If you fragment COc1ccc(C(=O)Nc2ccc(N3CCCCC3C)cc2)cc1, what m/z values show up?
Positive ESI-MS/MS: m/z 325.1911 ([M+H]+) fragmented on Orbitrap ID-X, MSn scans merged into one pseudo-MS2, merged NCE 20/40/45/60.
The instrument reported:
Tall (30-100%): 325.1910 [C20H25N2O2+] / 135.0438 [C8H7O2+] / 255.1128 [C15H15N2O2+]
Medium (5-30%): 77.0385 [C6H5+] / 92.0256 [C6H4O+] / 95.0490 [C6H7O+] / 243.1128 [C14H15N2O2+] / 242.1050 [C14H14N2O2+] / 55.0540 [C4H7+] / 51.0229 [C4H3+] / 122.0598 [C7H8NO+] / 64.0307 [C5H4+]
Short (0-5%): 105.0446 [C6H5N2+] / 125.0596 / 63.0228 [C5H3+] / 189.1385 [C12H17N2+] / 146.0835 [C9H10N2+]
